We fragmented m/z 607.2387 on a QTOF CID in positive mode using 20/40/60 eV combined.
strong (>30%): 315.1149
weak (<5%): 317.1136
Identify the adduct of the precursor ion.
[2M+Na]+
What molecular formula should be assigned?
C15H20N2O2S
